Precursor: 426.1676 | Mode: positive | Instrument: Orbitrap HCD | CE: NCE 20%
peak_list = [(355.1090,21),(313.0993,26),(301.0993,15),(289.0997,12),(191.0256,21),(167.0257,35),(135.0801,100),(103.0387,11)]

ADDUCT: [M+NH4]+
CANDIDATE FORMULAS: C16H21F4N4O2P (-0.1 ppm), C21H25ClO6 (-0.5 ppm), C15H26ClFN6S2 (+1.2 ppm), C21H21N4O3P (-3.3 ppm); 95 CHNOPSFCl formulas within 5 ppm
FORMULA: C21H25ClO6
GROUPS: alcohol; benzene ring; aryl chloride
SMILES: C1(c2ccc(Cl)c(Cc3ccc(OCC)cc3)c2)OC(CO)C(O)C(O)C1O
NAME: Dapagliflozin
